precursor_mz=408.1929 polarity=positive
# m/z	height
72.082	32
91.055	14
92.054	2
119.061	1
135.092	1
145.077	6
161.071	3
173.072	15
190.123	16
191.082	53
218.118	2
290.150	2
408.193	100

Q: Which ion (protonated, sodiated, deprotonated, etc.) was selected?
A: [M+H]+
Q: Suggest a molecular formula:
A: C23H25N3O4
Q: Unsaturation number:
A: 13
Q: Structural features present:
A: ester; amide; benzene ring; pyridine; pyrimidine
Q: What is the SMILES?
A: Cc1ccc2nc(COC(=O)C(NC(=O)Cc3ccccc3)C(C)C)cc(=O)n2c1
Q: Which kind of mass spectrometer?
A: Bruker timsTOF Pro 2
Q: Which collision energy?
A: 20/40/60 eV combined
Q: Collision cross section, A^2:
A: 196.6
